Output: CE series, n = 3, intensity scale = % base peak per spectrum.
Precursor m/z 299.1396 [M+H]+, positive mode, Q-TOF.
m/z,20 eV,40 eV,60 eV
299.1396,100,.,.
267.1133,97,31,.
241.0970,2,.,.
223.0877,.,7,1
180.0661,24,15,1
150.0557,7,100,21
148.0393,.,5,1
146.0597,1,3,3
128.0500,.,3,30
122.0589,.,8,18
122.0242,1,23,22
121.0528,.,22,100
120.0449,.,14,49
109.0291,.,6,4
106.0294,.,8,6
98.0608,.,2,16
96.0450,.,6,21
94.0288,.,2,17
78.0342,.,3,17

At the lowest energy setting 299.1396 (C17H19N2O3+) is the base peak; at the highest, 121.0528 (C7H7NO+) is.
{"formula": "C17H18N2O3", "smiles": "COCCn1cc(C(=O)N2CCc3ccccc32)ccc1=O", "name": "5-(2,3-dihydro-1H-indole-1-carbonyl)-1-(2-methoxyethyl)-1,2-dihydropyridin-2-one"}
